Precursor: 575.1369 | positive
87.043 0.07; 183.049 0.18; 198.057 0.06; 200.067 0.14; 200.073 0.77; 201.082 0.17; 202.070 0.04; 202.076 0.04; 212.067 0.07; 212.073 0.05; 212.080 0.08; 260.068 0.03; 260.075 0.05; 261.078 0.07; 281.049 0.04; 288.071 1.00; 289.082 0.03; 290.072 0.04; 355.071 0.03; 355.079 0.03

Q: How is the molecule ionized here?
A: [2M+H]+
Q: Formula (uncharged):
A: C12H17NO3S2
Q: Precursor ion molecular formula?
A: C24H35N2O6S4+
Q: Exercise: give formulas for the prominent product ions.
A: 288.071 C12H18NO3S2+; 212.073 C10H14NO2S+; 200.073 C9H14NO2S+; 198.057 C9H12NO2S+; 183.049 C9H11O2S+
Q: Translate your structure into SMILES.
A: CSCC(=O)NCCc1ccc(S(C)(=O)=O)cc1
Q: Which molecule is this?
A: N-[2-(4-methanesulfonylphenyl)ethyl]-2-(methylsulfanyl)acetamide
Q: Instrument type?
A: Bruker timsTOF Pro 2
Q: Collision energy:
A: 40 eV
Q: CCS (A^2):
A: 219.5
